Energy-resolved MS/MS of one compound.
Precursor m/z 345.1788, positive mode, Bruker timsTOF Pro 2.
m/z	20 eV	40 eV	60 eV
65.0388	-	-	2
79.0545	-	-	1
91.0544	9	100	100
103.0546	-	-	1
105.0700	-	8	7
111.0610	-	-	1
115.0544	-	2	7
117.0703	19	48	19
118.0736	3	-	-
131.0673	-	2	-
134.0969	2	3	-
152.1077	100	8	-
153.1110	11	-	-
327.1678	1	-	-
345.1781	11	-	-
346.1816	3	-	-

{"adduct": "[M+H]+", "fragments": "117.0703 C9H9+, 91.0544 C7H7+", "formula": "C17H23F3N2O2", "smiles": "O=C(NC(CO)Cc1ccccc1)NC1CCCC(C(F)(F)F)C1"}
